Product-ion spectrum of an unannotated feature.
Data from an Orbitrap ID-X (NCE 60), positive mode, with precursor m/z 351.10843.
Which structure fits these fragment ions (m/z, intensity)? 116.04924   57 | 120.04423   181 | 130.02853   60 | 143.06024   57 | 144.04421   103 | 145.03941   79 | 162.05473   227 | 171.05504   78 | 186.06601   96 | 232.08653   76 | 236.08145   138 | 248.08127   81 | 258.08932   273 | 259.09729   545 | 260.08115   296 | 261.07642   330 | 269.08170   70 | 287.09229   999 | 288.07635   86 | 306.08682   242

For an [M+H]+ ion, the uncharged species has mass 351.10843 - 1.0073 = 350.1012 Da.
5 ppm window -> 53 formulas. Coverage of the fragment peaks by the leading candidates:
C10H24ClN2O7P +0.5 ppm, 74%
C10H15F5N4O4 -0.5 ppm, 75%
C10H18N6O6S +0.9 ppm, 88%
C18H14N4O4 -1.0 ppm, 98%
Fragment-based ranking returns C18H14N4O4; error = -1.0 ppm, RDBE = 14.
Annotated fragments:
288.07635 C17H10N3O2+, loss of CH5NO2
287.09229 C17H11N4O+, loss of CH4O3
269.08170 C17H9N4+, loss of CH6O4
259.09729 C16H11N4+, loss of C2H4O4
186.06601 C10H8N3O+, loss of C8H7NO3
120.04423 C7H6NO+, loss of C11H9N3O3
Which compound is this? Bisanilinopyrimidine, 3q, C18H14N4O4, SMILES O=C(O)c1cccc(Nc2nccc(Nc3ccccc3C(=O)O)n2)c1.
State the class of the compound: Benzene and substituted derivatives / Benzoic acids and derivatives
